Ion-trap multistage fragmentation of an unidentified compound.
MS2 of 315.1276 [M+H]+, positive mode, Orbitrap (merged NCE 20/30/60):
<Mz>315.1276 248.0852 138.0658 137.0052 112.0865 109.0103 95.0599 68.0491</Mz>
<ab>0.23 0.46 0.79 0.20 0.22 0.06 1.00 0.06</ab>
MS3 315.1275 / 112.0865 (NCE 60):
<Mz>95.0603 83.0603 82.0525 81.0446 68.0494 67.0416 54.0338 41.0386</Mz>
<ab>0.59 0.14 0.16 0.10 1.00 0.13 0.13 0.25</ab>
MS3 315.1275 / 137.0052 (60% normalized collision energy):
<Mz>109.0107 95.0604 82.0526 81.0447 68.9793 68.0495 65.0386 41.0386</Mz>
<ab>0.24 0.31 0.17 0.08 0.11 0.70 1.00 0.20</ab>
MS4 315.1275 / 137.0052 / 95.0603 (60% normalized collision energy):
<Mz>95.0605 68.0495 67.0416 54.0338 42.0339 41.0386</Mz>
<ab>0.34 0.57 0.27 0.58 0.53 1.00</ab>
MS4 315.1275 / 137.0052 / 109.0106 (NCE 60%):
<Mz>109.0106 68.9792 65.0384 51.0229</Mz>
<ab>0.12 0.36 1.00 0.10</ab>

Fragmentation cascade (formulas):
C16H19N4OS+, minus C11H9NOS gives C5H10N3+
C16H19N4OS+, minus C9H14N4 gives C7H5OS+, minus CO gives C6H5S+
Predicted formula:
C16H18N4OS
Inferred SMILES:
O=C(CC(c1ccsc1)n1cccc1)NCCc1cnc[nH]1
